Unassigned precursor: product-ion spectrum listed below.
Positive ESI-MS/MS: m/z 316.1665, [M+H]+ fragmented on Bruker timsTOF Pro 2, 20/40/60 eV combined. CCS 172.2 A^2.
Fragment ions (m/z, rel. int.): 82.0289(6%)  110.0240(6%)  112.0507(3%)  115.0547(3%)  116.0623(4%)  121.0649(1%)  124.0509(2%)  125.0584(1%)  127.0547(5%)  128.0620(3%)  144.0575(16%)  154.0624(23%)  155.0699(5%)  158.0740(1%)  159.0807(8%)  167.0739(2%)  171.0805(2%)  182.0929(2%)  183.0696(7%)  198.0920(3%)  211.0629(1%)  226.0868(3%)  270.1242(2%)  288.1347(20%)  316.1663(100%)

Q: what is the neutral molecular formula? C17H21N3O3. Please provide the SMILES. CCOc1cc(N2CC(O)CC2c2cccc(OC)c2)ncn1.
